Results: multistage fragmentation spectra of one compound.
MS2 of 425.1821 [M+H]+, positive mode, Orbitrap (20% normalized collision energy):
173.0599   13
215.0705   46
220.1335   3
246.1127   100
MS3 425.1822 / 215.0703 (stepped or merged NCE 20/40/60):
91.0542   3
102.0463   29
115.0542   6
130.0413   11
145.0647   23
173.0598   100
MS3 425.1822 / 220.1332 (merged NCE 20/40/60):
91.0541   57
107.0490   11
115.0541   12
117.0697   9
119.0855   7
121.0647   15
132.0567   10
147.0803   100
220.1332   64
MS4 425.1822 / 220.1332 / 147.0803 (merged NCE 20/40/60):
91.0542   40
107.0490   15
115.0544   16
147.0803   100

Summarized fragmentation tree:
C22H25N4O5+, minus C9H14N4O2 gives C13H11O3+
C22H25N4O5+, minus C9H7N3O3 gives C13H18NO2+, minus C3H7NO gives C10H11O+
MolecularFormula: C22H24N4O5
SMILES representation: COc1ccc(C2C(C(=O)Nc3cccc(C(=O)NC(N)=O)c3)CCC(=O)N2C)cc1
